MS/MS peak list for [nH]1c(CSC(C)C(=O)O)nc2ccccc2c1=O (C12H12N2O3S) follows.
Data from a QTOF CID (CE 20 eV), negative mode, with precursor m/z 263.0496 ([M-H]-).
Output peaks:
LARGE, 30-100%:
159.0560
MEDIUM, 5-30%:
102.9859, 190.0205
SMALL, 0-5%:
185.0718, 219.0596, 263.0492
